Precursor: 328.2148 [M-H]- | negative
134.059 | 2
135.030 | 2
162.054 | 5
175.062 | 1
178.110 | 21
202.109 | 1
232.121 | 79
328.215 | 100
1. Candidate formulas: C18H27N5O (+1.6 ppm), C15H28FN5O2 (-1.9 ppm), C17H32ClN3O (-4.0 ppm), C17H31NO5 (+5.6 ppm); 11 CHNOPSFCl formulas within 10 ppm
2. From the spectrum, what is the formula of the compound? C18H27N5O
3. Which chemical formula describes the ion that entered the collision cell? C18H26N5O-
4. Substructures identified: amide, secondary amine, piperazine, pyrimidine
5. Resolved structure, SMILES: O=C(Nc1cnc(N2CCNCC2)nc1)C1CC2(CCCCC2)C1
6. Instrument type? Bruker timsTOF Pro 2
7. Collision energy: 40 eV
8. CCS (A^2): 196.5
